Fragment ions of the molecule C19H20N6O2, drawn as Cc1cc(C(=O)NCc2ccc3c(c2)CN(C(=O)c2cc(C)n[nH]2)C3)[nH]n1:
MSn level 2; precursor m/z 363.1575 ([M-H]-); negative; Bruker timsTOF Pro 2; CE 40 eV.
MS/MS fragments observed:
mz	Rel. Int.
81.047	54
106.042	4
108.033	4
124.052	100
130.066	56
143.064	3
156.046	2
173.071	6
226.098	2
235.099	2
237.115	3
238.097	21
238.104	24
238.110	4
255.125	9
255.131	6
CCS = 198.2
